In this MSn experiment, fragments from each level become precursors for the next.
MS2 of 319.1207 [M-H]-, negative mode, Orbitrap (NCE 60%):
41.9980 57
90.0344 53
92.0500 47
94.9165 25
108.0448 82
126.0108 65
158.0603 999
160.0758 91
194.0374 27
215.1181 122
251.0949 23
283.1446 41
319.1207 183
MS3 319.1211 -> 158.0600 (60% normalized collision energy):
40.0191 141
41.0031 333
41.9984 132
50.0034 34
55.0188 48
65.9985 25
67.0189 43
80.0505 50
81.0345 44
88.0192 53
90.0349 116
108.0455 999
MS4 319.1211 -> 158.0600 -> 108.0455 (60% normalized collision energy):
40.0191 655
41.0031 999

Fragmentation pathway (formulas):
C17H20ClN2O2- -(C7H12ClNO)-> C10H8NO- -(C4H2)-> C6H6NO-
FORMULA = C17H21ClN2O2
SMILES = O=C(NC1CCCCC1)c1cc(NC(=O)C2CC2)ccc1Cl
